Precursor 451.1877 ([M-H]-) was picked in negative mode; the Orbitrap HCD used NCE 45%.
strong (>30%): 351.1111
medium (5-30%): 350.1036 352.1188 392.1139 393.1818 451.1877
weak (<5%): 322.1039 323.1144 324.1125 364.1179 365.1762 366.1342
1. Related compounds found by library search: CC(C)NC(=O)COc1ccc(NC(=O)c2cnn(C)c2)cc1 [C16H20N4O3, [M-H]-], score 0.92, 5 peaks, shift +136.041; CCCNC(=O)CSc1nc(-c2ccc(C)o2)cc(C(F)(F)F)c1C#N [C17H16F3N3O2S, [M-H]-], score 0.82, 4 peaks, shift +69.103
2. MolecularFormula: C26H24N6O2
3. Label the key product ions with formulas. 393.1818 C24H21N6-, 392.1139 C23H14N5O2-, 352.1188 C21H14N5O-, 350.1036 C21H12N5O-
4. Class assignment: Benzodiazines
5. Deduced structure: CC(C)NC(=O)COc1cccc(-c2nc(Nc3ccc4[nH]ncc4c3)c3ccccc3n2)c1
